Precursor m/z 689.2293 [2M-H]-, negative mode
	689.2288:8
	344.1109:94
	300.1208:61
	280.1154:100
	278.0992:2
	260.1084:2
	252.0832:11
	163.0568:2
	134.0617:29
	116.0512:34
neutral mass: 345.1176
formula: C19H17F2NO3
precursor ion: C38H33F4N2O6-
fragments: 344.1109 C19H16F2NO3-; 300.1208 C18H16F2NO-; 252.0832 C16H11FNO-; 134.0617 C8H8NO-
groups: carboxylic acid; amide; benzene ring; aryl fluoride
smiles: O=C(O)Cc1cccc(C(=O)NC2(c3c(F)cccc3F)CCC2)c1
name: 2-(3-{[1-(2,6-difluorophenyl)cyclobutyl]carbamoyl}phenyl)acetic acid
instrument: Bruker timsTOF Pro 2
collision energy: 20/40/60 eV combined
ccs: 248.6
